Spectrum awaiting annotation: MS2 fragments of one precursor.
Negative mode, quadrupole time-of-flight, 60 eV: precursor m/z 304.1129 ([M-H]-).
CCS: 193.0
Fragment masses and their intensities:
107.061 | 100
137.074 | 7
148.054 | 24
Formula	C15H19N3O2S
Smiles	[nH]1cc(C(=O)NCc2ccc(CC)s2)c(C2CCOC2)n1
